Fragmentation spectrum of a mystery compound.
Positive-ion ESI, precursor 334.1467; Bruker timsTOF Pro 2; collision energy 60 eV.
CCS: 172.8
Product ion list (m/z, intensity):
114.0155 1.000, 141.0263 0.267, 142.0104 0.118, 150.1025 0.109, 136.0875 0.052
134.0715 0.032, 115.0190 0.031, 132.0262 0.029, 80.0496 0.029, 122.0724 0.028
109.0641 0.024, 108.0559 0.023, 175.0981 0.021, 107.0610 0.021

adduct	[M+H]+
formula	C16H17F2N5O
smiles	O=C(c1ncc(F)cc1F)N1CCN(c2cc(C3CC3)n[nH]2)CC1
name	1-(3-cyclopropyl-1H-pyrazol-5-yl)-4-(3,5-difluoropyridine-2-carbonyl)piperazine
